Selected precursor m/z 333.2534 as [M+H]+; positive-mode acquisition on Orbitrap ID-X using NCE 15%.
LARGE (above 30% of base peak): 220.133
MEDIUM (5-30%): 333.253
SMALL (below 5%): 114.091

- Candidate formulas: C20H32N2O2 (-0.8 ppm), C15H33ClN6 (+1.8 ppm), C13H32N8S (-2.8 ppm), C13H29FN8O (+3.9 ppm); 5 CHNOPSFCl formulas within 5 ppm
- So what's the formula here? C20H32N2O2
- Give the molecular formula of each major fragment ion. 220.133 C13H18NO2+; 114.091 C6H12NO+
- Which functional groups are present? amide, secondary amine, benzene ring
- Which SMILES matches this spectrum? C1CCCCCC1NCc1ccc(OCC(=O)NC(C)(C)C)cc1
